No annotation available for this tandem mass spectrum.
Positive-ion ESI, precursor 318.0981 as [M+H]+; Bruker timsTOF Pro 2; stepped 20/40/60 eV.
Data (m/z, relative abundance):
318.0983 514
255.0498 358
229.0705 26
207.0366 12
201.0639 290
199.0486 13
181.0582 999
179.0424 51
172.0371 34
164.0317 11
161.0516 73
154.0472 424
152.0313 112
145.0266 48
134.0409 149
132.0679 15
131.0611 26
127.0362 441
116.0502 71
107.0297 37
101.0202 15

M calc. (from [M+H]+): 318.0981 - 1.0073 = 317.0908 Da
52 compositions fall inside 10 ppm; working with C12H11F4N5O (+2.7 ppm; RDBE 8).
With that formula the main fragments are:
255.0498 C10H6F3N4O+, loss of C2H6FN
107.0297 C7H4F+, loss of C5H8F3N5O
For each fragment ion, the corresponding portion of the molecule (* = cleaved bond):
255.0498 *C(=O)Nc1cn(-c2ccccc2C(F)(F)F)nn1
Conclusion: 3-(2-fluoroethyl)-1-{1-[2-(trifluoromethyl)phenyl]-1H-1,2,3-triazol-4-yl}urea, C12H11F4N5O, O=C(NCCF)Nc1cn(-c2ccccc2C(F)(F)F)nn1.
